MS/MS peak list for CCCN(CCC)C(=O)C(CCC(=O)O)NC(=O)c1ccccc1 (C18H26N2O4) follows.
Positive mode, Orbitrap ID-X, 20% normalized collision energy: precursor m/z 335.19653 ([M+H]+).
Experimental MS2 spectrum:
strong (>30%): 84.04428 [C4H6NO+] 102.12762 [C6H16N+] 206.08098 [C11H12NO3+]
medium (5-30%): 105.03350 [C7H5O+] 234.07585 [C12H12NO4+]
